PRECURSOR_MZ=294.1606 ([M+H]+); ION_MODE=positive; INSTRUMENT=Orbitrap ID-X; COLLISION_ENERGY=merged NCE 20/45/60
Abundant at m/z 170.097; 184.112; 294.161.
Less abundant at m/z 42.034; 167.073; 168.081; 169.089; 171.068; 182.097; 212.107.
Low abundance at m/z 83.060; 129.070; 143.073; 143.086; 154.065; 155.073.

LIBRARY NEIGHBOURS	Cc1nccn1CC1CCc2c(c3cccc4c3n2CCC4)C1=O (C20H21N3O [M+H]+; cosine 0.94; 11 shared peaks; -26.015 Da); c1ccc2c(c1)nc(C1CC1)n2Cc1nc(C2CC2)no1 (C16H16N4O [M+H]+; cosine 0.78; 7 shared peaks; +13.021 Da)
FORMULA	C18H19N3O
PRECURSOR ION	C18H20N3O+
FRAGMENTS	212.107 C14H14NO+, 184.112 C13H14N+, 170.097 C12H12N+
GROUPS	ketone; benzene ring; indole; imidazole
SMILES	Cc1nccn1CC1CCc2c(c3ccccc3n2C)C1=O
NAME	ondansetron
